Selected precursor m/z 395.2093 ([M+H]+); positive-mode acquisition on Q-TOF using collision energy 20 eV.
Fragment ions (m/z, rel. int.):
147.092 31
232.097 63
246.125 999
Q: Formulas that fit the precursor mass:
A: C20H23FN8 (-2.4 ppm), C22H26N4O3 (+3.9 ppm), C19H36ClO4P (-4.9 ppm), C20H36Cl2O3 (-5.4 ppm), C14H25F3N8O2 (-8.2 ppm); 69 CHNOPSFCl formulas within 10 ppm
Q: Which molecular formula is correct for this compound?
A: C22H26N4O3
Q: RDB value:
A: 12
Q: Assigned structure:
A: O=C(CCC(=O)N1CCCc2cccc(O)c21)N1CCN(c2ccccn2)CC1
